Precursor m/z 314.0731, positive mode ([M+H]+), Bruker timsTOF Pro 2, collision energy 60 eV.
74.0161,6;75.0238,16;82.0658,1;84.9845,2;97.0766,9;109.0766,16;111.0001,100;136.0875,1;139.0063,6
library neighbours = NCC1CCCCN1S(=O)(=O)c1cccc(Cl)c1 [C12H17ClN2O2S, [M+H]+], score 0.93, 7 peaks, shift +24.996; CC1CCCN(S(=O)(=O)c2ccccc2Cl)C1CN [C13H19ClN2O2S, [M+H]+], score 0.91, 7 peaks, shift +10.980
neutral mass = 313.0652
formula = C13H16ClN3O2S
smiles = Cc1cc(C)n(CCNS(=O)(=O)c2ccc(Cl)cc2)n1
name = 4-chloro-N-[2-(3,5-dimethyl-1H-pyrazol-1-yl)ethyl]benzene-1-sulfonamide
